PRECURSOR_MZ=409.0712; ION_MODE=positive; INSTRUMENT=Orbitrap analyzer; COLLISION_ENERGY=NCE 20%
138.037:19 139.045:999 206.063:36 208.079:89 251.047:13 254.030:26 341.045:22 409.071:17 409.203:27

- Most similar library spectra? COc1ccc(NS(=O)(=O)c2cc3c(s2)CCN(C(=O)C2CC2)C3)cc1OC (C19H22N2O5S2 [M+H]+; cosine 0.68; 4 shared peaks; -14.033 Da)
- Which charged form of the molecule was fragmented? [M+H]+
- Exact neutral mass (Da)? 408.0636
- Determine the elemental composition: C18H20N2O3S3
- Translate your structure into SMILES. CSc1ccccc1NS(=O)(=O)c1cc2c(s1)CCN(C(=O)C1CC1)C2
- So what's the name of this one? 5-CYCLOPROPANECARBONYL-N-[2-(METHYLSULFANYL)PHENYL]-4H,5H,6H,7H-THIENO[3,2-C]PYRIDINE-2-SULFONAMIDE
